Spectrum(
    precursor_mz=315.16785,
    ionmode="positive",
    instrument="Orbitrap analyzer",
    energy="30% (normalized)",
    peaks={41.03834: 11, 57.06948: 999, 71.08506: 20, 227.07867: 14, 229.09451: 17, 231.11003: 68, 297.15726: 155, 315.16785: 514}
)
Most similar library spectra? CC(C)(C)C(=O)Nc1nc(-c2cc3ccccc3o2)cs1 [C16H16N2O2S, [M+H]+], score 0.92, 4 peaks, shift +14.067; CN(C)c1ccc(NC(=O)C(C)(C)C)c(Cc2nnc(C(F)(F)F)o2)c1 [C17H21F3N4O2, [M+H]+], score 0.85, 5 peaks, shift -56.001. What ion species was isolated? [M+H]+. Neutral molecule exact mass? 314.1606. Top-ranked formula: C16H21F3N2O. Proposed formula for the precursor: C16H22F3N2O+. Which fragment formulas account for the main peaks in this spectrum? 297.15726 C16H20F3N2+; 231.11003 C11H14F3N2+; 57.06948 C4H9+. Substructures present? amide, aniline nitrogen, benzene ring, pyrrolidine, trifluoromethyl. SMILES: CC(C)(C)C(=O)Nc1cc(C(F)(F)F)ccc1N1CCCC1.
